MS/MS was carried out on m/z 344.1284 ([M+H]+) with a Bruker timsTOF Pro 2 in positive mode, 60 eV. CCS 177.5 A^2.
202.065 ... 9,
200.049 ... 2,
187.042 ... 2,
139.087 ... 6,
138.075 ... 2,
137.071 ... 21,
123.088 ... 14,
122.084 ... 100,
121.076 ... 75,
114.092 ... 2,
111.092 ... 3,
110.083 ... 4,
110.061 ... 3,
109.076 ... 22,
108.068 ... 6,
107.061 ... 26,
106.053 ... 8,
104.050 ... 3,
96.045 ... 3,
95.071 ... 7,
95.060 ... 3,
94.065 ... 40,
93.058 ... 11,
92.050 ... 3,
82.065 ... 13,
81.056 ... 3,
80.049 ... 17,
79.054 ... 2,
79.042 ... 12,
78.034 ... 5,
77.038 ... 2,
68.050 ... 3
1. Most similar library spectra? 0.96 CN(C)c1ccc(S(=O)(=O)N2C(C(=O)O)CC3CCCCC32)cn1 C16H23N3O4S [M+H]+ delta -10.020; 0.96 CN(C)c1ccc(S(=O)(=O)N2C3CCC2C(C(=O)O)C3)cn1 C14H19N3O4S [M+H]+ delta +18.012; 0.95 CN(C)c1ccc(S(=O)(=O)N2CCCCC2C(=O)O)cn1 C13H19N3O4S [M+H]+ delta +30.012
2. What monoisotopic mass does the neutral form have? 343.1202
3. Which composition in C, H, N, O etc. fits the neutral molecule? C14H21N3O5S
4. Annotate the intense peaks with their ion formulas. 122.084 C7H10N2+, 121.076 C7H9N2+, 94.065 C6H8N+
5. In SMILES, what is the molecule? COCC1(C(=O)O)CCCN1S(=O)(=O)c1ccc(N(C)C)nc1
